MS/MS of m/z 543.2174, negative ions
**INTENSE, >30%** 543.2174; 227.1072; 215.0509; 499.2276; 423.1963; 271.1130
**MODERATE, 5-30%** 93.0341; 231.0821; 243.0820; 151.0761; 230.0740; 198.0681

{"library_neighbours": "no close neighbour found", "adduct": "[M-H]-", "neutral_mass": "544.2261", "candidate_formulas": "C23H31F3N6O6 (-1.9 ppm), C33H33FO6 (-2.6 ppm), C40H32S (+4.1 ppm); 226 CHNOPSFCl formulas within 5 ppm", "formula": "C33H33FO6", "precursor_ion": "C33H32FO6-", "smiles": "CCCc1c(OCCCOc2cc(O)c(-c3ccc(F)cc3)cc2CC)cccc1Oc1ccccc1C(=O)O", "name": "Etalocib", "instrument": "Orbitrap ID-X", "collision_energy": "stepped or merged NCE 20/30/60"}
